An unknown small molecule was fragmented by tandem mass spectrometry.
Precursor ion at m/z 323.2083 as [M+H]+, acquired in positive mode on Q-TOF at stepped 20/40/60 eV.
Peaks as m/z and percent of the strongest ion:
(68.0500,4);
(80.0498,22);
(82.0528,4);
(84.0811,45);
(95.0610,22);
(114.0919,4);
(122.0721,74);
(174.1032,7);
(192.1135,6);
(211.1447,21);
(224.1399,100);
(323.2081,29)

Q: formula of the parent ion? C16H27N4O3+
Identify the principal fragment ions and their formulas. 224.1399 C11H18N3O2+, 122.0721 C6H8N3+, 95.0610 C5H7N2+, 84.0811 C5H10N+, 80.0498 C5H6N+
Anyone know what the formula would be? C16H26N4O3
Structural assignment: CCCc1nc(CN2CC(OC)CC2C(=O)N2CCCC2)no1
Name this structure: 3-{[(2S,4S)-4-methoxy-2-(pyrrolidine-1-carbonyl)pyrrolidin-1-yl]methyl}-5-propyl-1,2,4-oxadiazole
